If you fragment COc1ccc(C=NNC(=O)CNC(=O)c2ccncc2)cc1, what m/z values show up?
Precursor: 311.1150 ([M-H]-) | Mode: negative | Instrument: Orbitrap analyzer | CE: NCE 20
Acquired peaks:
strong (>30%): 161.0348 [C8H5N2O2-] 177.0535 [C8H7N3O2-] 178.0614 [C8H8N3O2-] 311.1140 [C16H15N4O3-]
medium (5-30%): 99.0194 [C3H3N2O2-]
weak (<5%): 41.9980 [CNO-] 134.0478 [C7H6N2O-] 135.0557 [C7H7N2O-] 149.0712 [C8H9N2O-] 160.0508 [C8H6N3O-]
